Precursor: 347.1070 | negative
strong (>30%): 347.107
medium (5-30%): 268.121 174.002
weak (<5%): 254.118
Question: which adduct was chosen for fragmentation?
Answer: [M-H]-
Question: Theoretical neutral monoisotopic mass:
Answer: 348.1144
Question: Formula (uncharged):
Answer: C17H20N2O4S
Question: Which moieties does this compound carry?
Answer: amide; sulfonamide; benzene ring; pyrrolidine; furan
Question: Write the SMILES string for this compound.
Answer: CNS(=O)(=O)c1cc(C(=O)N2CCC(c3ccccc3C)C2)co1
Question: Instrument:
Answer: Orbitrap ID-X
Question: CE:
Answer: NCE 20%
